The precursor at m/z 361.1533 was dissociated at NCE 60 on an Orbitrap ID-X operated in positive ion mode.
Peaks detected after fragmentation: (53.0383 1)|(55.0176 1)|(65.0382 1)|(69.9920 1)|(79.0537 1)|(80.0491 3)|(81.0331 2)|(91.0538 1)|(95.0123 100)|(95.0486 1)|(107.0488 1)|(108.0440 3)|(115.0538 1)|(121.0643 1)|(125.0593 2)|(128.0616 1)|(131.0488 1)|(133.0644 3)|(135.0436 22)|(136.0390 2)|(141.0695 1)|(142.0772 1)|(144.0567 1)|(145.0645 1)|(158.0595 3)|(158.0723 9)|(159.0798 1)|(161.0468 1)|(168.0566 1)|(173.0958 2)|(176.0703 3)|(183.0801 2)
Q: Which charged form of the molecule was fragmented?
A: [M+H]+
Q: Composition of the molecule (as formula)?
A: C22H20N2O3
Q: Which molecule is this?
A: N-[2-(1H-indol-3-yl)-2-(4-methoxyphenyl)ethyl]furan-2-carboxamide
Q: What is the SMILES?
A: c1cccc2c(C(CNC(=O)c3ccco3)c3ccc(OC)cc3)c[nH]c12
